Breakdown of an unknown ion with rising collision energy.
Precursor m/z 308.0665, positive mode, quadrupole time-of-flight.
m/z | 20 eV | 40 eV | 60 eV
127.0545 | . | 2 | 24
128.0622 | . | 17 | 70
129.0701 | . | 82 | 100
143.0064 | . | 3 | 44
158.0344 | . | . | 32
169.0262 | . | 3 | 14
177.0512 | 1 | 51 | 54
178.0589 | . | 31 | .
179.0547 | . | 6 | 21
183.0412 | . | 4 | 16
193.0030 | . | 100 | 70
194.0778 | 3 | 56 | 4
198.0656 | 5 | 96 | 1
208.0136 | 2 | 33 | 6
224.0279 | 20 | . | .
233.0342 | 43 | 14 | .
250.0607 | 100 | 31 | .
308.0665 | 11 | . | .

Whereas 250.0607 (C11H12ClF3N+) is the most intense fragment under gentle conditions, 129.0701 (C10H9+) prevails under harsh ones.
- Precursor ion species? [M+H]+
- Exercise: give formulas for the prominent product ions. 250.0607 C11H12ClF3N+; 233.0342 C11H9ClF3+; 194.0778 C11H10F2N+; 193.0030 C8H5ClF3+; 183.0412 C10H6F3+; 178.0589 C11H8F2+; 177.0512 C11H7F2+; 169.0262 C9H4F3+
- Which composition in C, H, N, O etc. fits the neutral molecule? C13H13ClF3NO2
- Which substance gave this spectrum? N-({1-[2-chloro-5-(trifluoromethyl)phenyl]cyclopropyl}methyl)-2-hydroxyacetamide
- Best-matching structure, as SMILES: O=C(CO)NCC1(c2cc(C(F)(F)F)ccc2Cl)CC1
